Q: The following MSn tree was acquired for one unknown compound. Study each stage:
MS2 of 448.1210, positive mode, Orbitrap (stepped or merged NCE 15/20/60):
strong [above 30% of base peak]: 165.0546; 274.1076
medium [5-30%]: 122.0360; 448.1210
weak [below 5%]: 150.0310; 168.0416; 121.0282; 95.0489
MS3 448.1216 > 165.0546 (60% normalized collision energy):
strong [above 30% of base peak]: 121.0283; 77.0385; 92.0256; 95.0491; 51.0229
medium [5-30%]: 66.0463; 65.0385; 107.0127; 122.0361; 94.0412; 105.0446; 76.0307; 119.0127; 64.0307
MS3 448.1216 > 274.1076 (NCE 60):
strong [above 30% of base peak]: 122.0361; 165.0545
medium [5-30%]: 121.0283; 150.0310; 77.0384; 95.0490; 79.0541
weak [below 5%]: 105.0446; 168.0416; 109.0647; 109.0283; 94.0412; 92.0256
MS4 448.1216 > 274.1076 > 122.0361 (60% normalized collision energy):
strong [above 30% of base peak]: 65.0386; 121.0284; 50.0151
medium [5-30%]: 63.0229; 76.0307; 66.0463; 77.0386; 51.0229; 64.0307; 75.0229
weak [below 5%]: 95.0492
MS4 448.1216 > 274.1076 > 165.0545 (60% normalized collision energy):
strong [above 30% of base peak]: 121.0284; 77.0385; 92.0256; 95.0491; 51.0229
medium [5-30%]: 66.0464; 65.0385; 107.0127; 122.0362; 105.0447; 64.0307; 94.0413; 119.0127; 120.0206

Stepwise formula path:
C22H23FNO6S+ -(C13H14FNO3S)-> C9H9O3+
C22H23FNO6S+ -(C7H7FO2S)-> C15H16NO4+ -(C8H10NO2)-> C7H6O2+
C22H23FNO6S+ -(C7H7FO2S)-> C15H16NO4+ -(C6H7NO)-> C9H9O3+
Fragmented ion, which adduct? [M+H]+. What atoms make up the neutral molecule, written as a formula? C22H22FNO6S. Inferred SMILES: COc1cccc(C(=O)NCC(c2ccco2)S(=O)(=O)c2ccc(F)c(C)c2)c1OC.
